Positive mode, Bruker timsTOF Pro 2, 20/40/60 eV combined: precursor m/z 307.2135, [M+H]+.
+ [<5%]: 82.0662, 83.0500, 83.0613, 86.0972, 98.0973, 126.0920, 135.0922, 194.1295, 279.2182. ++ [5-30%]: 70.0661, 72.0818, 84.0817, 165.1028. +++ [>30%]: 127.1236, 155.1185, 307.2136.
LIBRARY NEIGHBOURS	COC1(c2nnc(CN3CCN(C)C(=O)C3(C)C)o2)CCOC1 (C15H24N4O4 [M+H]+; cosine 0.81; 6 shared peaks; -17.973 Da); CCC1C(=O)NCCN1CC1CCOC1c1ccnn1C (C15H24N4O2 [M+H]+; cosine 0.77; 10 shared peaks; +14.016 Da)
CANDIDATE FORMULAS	C13H27FN4O3 (-1.6 ppm), C16H26N4O2 (+2.1 ppm), C14H31N2O3P (-3.3 ppm), C13H30N4O2S (-8.9 ppm), C11H24F2N8 (-9.7 ppm); 11 CHNOPSFCl formulas within 10 ppm
FORMULA	C16H26N4O2
FRAGMENTS	155.1185 C8H15N2O+, 127.1236 C7H15N2+, 84.0817 C5H10N+
NAME	1-ethyl-4-{[(2R,3S)-2-(1-methyl-1H-imidazol-2-yl)oxolan-3-yl]methyl}-1,4-diazepan-2-one
SMILES	CCN1CCCN(CC2CCOC2c2nccn2C)CC1=O
